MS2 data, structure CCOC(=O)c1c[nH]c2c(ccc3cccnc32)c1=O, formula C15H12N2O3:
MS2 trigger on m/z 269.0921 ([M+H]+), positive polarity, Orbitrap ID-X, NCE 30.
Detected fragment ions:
30-100%:
223.0508
5-30%:
241.0614
